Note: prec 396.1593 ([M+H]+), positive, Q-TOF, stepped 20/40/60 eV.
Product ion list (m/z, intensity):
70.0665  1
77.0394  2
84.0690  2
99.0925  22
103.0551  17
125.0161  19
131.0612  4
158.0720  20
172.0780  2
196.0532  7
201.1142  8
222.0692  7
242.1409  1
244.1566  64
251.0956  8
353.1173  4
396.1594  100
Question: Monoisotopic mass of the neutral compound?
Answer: 395.1513
Question: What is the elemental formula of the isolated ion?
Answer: C21H23ClN5O+
Question: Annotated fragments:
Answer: 158.0720 C9H8N3+; 125.0161 C7H6Cl+; 99.0925 C5H11N2+
Question: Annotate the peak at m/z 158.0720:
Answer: C9H8N3+
Question: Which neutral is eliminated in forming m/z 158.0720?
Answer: C12H15ClN2O
Question: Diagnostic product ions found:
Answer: 125.0161 = chlorobenzyl; 77.0394 = phenyl
Question: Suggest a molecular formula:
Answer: C21H22ClN5O
Question: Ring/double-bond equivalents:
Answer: 13
Question: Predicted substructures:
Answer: amide; tertiary amine; benzene ring; piperazine; aryl chloride
Question: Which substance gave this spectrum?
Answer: 2-(4-chlorophenyl)-1-{4-[(1-phenyl-1H-1,2,4-triazol-3-yl)methyl]piperazin-1-yl}ethan-1-one
Question: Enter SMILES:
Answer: O=C(Cc1ccc(Cl)cc1)N1CCN(Cc2ncn(-c3ccccc3)n2)CC1
